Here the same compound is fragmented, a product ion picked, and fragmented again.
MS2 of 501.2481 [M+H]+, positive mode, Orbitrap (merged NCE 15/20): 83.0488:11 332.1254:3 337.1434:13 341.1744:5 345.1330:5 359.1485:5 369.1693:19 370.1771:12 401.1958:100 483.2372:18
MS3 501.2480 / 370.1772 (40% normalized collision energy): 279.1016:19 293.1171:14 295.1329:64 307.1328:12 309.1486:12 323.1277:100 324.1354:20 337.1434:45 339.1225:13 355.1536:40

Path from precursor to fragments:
C28H37O8+, minus C6H11O3 gives C22H26O5+
formula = C28H36O8
smiles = CC=C(C)C(=O)Oc1c(OC)c(OC)cc2c1-c1c(cc(OC)c(OC)c1OC)CC(C)(O)C(C)C2
